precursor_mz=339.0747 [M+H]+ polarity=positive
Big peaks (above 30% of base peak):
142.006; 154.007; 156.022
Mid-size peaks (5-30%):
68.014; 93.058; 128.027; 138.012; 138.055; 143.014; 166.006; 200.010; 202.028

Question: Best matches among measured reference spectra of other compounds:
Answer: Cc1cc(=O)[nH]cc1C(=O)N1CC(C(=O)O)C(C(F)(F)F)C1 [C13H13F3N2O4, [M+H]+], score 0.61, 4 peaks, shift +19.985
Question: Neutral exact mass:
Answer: 338.0669
Question: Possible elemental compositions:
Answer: C15H15ClN2O5 (+1.4 ppm), C11H13F3N4O3S (+4.1 ppm), C8H20ClFN4O3S2 (+7.4 ppm), C10H17F3O7S (+8.0 ppm); 111 CHNOPSFCl formulas within 10 ppm
Question: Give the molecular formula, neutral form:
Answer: C15H15ClN2O5
Question: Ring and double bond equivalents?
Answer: 9
Question: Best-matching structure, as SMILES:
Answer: CC(C)c1cc(C(=O)Nc2ccc(OCC(=O)O)c(Cl)c2)on1
Question: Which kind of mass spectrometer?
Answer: Bruker timsTOF Pro 2
Question: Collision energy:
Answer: 40 eV
Question: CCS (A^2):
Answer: 186.6
